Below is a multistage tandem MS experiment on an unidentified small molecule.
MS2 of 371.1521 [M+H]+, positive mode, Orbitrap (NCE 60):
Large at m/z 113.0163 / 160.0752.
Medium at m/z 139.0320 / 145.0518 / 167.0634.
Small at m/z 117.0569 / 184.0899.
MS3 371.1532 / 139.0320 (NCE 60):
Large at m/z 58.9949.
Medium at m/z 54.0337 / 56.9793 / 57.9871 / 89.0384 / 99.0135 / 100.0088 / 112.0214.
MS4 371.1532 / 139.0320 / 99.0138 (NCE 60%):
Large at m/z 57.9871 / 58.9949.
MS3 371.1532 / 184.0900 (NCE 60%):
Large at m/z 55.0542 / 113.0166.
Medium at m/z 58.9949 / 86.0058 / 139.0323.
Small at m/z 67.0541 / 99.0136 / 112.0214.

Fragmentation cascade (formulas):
C19H23N4O2S+, minus C13H16N2O2 gives C6H7N2S+, minus C2H2N gives C4H5NS+
C19H23N4O2S+, minus C11H9NO2 gives C8H14N3S+
{"formula": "C19H22N4O2S", "smiles": "COc1ccc2[nH]cc(CC(=O)NC3CCN(c4nccs4)CC3)c2c1"}
